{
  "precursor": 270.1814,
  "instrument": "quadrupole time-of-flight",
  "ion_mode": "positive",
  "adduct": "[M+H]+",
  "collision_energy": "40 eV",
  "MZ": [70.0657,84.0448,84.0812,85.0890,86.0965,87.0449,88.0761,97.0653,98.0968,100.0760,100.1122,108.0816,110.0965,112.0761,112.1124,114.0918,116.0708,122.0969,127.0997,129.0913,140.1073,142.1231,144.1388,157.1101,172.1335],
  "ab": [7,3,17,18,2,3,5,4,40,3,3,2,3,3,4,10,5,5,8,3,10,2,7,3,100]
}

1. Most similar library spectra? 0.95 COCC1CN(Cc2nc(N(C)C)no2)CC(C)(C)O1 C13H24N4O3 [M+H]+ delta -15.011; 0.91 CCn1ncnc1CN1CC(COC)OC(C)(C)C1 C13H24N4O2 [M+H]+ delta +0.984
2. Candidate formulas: C13H23N3O3 (+0.7 ppm), C11H25F2N3S (+1.5 ppm), C13H26ClF2N (+7.2 ppm), C13H23F4N (-9.4 ppm); 9 CHNOPSFCl formulas within 10 ppm
3. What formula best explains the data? C13H23N3O3
4. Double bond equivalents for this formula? 4
5. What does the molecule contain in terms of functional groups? methoxy, tertiary amine, morpholine
6. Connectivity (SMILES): CCc1nnc(CN2CC(COC)OC(C)(C)C2)o1
